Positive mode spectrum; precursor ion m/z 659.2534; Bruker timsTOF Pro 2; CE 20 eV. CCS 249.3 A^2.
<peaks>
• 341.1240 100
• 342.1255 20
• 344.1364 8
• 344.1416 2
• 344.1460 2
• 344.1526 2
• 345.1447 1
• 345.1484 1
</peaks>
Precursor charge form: [2M+Na]+. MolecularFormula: C15H18N4O4. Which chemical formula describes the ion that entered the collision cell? C30H36N8NaO8+.
